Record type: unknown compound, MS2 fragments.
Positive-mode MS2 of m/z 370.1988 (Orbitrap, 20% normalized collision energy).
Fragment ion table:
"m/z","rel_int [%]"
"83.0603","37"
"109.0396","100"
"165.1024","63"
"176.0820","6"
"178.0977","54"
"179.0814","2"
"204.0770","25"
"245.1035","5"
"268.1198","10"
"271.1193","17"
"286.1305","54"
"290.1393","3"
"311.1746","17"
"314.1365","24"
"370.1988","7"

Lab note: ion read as [M+H]+, so M = 370.1988 - 1.0073 = 369.1915 Da.
Note: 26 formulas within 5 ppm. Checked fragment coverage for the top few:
C18H23N7O2 +0.5 ppm, 99%
C18H31N3OS2 +1.8 ppm, 93%
C15H24FN7O3 -2.6 ppm, 69%
C16H28N5O3P -3.9 ppm, 69%
Best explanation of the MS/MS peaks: C18H23N7O2 (+0.5 ppm, RDBE 11).
Annotated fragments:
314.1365 C14H16N7O2+, loss of butene (C4H8)
178.0977 C9H12N3O+, loss of C9H12N4O
165.1024 C9H13N2O+, loss of C9H11N5O
109.0396 C5H5N2O+, loss of C13H19N5O
83.0603 C4H7N2+, loss of C14H17N5O2
Spectrum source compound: COc1ccc(NC(=O)c2cnn(C(C)(C)C)c2C)cc1-n1nnnc1C, C18H23N7O2.
